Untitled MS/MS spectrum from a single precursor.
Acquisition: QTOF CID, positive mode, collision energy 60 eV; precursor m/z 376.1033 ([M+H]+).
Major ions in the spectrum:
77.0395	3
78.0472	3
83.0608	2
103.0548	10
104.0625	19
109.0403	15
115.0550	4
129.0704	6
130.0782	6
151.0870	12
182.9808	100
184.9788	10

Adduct [M+H]+ -> M = 376.1033 - 1.0073 = 375.0960 Da
Allowing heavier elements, C18H22BrN3O fits at +3.7 ppm (RDBE 9).
Interpretation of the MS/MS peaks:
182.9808 C8H8Br+, loss of C10H15N3O
151.0870 C8H11N2O+, loss of C10H12BrN
130.0782 C10H10+, loss of C8H13BrN3O
129.0704 C10H9+, loss of C8H14BrN3O
115.0550 C9H7+, loss of C9H16BrN3O
109.0403 C5H5N2O+, loss of C13H18BrN
104.0625 C8H8+, loss of C10H15BrN3O
103.0548 C8H7+, loss of C10H16BrN3O
78.0472 C6H6+, loss of C12H17BrN3O
Interpreted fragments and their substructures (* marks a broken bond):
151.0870 *C(=O)c1cc(C(C)C)nn1C
109.0403 *C(=O)c1cc(*)nn1C
Result: 6-bromo-2-[1-methyl-3-(propan-2-yl)-1H-pyrazole-5-carbonyl]-2,3,4,5-tetrahydro-1H-2-benzazepine | C18H22BrN3O | c1(C(=O)N2CCCc3c(Br)cccc3C2)cc(C(C)C)nn1C
